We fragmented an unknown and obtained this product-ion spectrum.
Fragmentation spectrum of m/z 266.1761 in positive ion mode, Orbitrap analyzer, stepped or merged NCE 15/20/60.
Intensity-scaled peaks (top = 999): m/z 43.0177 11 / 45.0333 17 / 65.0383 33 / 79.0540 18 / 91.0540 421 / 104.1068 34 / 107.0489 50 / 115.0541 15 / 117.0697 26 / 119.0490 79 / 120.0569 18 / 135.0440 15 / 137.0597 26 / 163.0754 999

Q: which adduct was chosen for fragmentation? [M+H]+. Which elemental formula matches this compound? C15H23NO3. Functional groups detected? alcohol, secondary amine, benzene ring. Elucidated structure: CC(NCC(O)C(C)C)c1ccc2c(c1)OCCO2.
